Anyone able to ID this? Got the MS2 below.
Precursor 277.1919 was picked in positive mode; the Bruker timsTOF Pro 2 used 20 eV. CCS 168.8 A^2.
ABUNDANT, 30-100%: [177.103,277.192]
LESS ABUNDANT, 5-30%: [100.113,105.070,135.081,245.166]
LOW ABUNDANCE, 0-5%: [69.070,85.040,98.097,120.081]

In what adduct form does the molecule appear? [M+H]+
What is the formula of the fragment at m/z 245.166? C15H21N2O+
Which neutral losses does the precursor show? CH4O (methanol) to 245.166
Best-fit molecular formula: C16H24N2O2
Please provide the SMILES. COCc1cccc(CNC(=O)N(C)C(C)C2CC2)c1
